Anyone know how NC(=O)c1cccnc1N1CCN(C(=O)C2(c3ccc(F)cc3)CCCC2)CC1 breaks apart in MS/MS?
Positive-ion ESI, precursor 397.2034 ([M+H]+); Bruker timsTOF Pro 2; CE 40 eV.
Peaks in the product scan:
109.0454(63) C7H6F+
135.0572(3)
163.0926(100) C11H12F+
190.0986(15)
207.1250(3)
CCS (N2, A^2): 193.1
